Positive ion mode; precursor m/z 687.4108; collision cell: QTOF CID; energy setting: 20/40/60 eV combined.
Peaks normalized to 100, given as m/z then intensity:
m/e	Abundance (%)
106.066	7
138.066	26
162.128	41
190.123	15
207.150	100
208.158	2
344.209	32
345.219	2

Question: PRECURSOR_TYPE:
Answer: [2M+H]+
Question: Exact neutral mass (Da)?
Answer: 343.2008
Question: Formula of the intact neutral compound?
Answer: C18H25N5O2
Question: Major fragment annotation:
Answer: 344.209 C18H26N5O2+, 207.150 C12H19N2O+, 190.123 C12H16NO+, 162.128 C11H16N+, 138.066 C6H8N3O+, 106.066 C7H8N+
Question: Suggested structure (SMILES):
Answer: CCN(CC)C(=O)C(NC(=O)Nc1cc(C)nn1C)c1ccccc1
